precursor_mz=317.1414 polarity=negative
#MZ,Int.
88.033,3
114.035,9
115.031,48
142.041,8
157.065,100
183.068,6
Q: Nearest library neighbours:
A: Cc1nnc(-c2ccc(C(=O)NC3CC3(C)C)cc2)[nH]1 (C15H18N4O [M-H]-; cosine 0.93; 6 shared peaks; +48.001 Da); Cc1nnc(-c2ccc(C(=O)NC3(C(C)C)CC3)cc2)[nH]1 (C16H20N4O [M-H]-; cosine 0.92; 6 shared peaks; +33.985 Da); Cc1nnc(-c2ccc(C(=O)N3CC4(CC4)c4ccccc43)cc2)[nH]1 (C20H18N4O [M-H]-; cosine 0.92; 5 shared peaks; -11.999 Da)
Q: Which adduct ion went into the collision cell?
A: [M-H]-
Q: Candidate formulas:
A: C16H27FOS2 (-0.2 ppm), C19H18N4O (+1.9 ppm), C11H19F5N4O (+2.4 ppm), C15H24ClFN2O2 (-7.4 ppm), C8H24ClFN8S (-9.6 ppm); 39 CHNOPSFCl formulas within 10 ppm
Q: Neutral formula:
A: C19H18N4O
Q: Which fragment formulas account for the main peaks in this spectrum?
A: 183.068 C10H7N4-, 142.041 C8H4N3-, 114.035 C8H4N-
Q: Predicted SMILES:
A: Cc1nnc(-c2ccc(C(=O)NC3(c4ccccc4)CC3)cc2)[nH]1
Q: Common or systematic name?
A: 4-(5-methyl-4H-1,2,4-triazol-3-yl)-N-(1-phenylcyclopropyl)benzamide
Q: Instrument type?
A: Bruker timsTOF Pro 2
Q: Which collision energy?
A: 60 eV
Q: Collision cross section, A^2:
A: 190.9
